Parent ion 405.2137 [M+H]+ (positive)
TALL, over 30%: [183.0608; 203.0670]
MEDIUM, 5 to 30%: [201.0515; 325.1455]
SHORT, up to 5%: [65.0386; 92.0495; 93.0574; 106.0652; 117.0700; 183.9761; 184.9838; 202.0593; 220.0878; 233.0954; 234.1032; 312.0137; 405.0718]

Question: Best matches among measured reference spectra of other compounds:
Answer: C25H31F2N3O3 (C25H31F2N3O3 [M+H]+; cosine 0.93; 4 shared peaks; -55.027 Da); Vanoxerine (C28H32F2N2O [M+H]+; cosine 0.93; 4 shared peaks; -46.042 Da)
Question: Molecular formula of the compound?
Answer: C26H26F2N2
Question: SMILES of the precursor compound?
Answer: Fc1ccc(C(c2ccc(F)cc2)N2CCN(CC=Cc3ccccc3)CC2)cc1
Question: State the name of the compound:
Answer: flunarizine
Question: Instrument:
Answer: Orbitrap ID-X
Question: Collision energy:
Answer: NCE 60
